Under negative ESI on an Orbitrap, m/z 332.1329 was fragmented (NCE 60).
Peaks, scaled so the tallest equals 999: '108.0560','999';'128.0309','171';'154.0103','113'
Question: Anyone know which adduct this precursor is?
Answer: [M-H]-
Question: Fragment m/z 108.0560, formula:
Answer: C5H6N3-
Question: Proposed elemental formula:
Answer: C16H17F2N5O
Question: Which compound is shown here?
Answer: N-(3,5-difluorophenyl)-4-(6-methylpyridazin-3-yl)piperazine-1-carboxamide
Question: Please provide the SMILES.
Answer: Cc1ccc(N2CCN(C(=O)Nc3cc(F)cc(F)c3)CC2)nn1
